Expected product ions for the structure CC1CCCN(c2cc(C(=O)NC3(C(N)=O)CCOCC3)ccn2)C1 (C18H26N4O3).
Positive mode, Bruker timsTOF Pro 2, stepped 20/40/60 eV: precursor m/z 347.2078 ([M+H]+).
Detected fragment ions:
tall: m/z 347.209, 302.187, 244.181
medium: m/z 330.181, 284.176, 274.192, 272.176, 203.155, 191.155, 176.131
short: m/z 174.104
CCS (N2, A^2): 190.7
